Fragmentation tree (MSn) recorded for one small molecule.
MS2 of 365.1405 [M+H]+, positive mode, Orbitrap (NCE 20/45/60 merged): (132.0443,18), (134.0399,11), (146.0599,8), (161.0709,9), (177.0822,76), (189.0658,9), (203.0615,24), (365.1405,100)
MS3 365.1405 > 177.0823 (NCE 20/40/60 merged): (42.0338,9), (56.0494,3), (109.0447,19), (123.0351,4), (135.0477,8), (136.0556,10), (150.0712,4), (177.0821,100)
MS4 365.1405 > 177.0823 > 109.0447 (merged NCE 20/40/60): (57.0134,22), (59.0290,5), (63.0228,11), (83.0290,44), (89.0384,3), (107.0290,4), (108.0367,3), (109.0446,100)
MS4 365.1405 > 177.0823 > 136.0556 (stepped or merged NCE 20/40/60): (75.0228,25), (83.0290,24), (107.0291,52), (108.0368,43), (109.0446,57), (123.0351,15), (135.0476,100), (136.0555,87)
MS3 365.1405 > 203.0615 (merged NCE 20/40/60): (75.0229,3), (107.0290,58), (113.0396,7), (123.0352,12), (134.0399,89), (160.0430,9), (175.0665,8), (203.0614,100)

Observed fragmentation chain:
C20H18FN4O2+ -(C10H8N2O2)-> C10H10FN2+ -(C2H3N)-> C8H7FN+
C20H18FN4O2+ -(C9H10N2O)-> C11H8FN2O+
Proposed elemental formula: C20H17FN4O2. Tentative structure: Cn1nc(-c2ccc(F)cc2)cc1C(=O)Nc1ccc2c(c1)C(=O)NCC2.
